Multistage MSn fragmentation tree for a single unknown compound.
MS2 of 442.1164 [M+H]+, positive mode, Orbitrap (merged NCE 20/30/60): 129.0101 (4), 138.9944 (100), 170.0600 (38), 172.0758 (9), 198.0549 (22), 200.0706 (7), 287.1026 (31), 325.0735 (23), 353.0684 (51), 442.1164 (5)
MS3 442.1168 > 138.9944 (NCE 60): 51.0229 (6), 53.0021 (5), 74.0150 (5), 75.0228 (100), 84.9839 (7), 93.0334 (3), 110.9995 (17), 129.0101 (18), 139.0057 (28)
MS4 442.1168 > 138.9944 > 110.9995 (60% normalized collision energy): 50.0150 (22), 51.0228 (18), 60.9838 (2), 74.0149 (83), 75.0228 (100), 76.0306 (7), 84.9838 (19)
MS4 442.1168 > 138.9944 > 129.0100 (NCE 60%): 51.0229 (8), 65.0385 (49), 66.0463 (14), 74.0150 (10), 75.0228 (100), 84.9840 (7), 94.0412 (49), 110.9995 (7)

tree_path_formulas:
C22H21ClN3O5+ -(C15H17N3O4)-> C7H4ClO+ -(CO)-> C6H4Cl+
{"formula": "C22H20ClN3O5", "smiles": "CC(NC(=O)C(Cc1cc(=O)[nH]c2ccccc12)NC(=O)c1ccc(Cl)cc1)C(=O)O"}
